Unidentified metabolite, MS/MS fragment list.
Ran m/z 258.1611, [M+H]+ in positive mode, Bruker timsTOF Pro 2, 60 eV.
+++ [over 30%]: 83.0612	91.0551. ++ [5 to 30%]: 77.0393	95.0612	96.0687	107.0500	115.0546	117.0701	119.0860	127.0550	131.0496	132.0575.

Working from [M+H]+: M = 258.1611 - 1.0073 = 257.1538 Da.
9 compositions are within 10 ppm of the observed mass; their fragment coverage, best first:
C15H19N3O +3.9 ppm, 100%
C12H20FN3O2 -0.5 ppm, 84%
C8H16FN9 +9.9 ppm, 83%
C12H23N3OS -9.2 ppm, 79%
C13H24NO2P -2.5 ppm, 38%
With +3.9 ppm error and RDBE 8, C15H19N3O fits the fragments better than the alternatives.
Main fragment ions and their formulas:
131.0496 C9H7O+, loss of C6H13N3
117.0701 C9H9+, loss of C6H11N3O
115.0546 C9H7+, loss of C6H13N3O
107.0500 C7H7O+, loss of C8H13N3
95.0612 C5H7N2+, loss of C10H13NO
91.0551 C7H7+, loss of C8H13N3O; benzyl/tropylium
83.0612 C4H7N2+, loss of C11H13NO
Note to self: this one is c1ccc2c(c1)OCCC2CNCc1cncn1C, C15H19N3O.
